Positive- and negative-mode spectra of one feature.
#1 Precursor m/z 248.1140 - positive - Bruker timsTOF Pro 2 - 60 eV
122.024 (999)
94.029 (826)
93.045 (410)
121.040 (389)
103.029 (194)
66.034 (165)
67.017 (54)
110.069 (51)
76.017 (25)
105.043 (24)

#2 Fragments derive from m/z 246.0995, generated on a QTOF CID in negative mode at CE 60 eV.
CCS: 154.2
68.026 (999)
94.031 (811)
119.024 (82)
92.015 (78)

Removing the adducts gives 247.1067 from 248.1140 as [M+H]+; 247.1068 from 246.0995 as [M-H]-.
- Which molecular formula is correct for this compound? C11H13N5O2
- Assigned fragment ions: from the [M+H]+ precursor, 122.024 C6H4NO2+, 121.040 C6H5N2O+, 103.029 C6H3N2+, 94.029 C5H4NO+, 93.045 C5H5N2+
- Give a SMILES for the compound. O=C(NCCCn1cncn1)c1cccnc1O
- What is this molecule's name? 2-hydroxy-N-[3-(1H-1,2,4-triazol-1-yl)propyl]pyridine-3-carboxamide
